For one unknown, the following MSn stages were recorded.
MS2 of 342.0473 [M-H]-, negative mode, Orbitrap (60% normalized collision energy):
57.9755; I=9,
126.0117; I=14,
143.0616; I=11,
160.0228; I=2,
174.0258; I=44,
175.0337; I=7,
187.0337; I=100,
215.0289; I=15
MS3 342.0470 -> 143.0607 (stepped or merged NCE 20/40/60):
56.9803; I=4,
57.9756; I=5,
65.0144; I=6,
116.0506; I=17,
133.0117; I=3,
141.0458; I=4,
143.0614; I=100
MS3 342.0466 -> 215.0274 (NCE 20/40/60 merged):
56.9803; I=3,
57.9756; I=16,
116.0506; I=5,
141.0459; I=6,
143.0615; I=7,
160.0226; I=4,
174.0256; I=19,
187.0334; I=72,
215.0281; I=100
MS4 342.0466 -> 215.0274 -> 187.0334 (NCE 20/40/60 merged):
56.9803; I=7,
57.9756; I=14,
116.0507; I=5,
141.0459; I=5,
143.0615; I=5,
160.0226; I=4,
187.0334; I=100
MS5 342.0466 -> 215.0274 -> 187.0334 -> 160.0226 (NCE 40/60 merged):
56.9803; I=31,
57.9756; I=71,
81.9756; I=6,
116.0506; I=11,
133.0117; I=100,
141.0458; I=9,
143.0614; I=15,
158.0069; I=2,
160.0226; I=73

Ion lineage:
C17H13ClN3OS- -(C8H6ClNOS)-> C9H7N2-
Question: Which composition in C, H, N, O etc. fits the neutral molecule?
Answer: C17H14ClN3OS
Question: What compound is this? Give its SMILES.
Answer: O=C(CSc1ncc(-c2ccccc2)[nH]1)Nc1cccc(Cl)c1
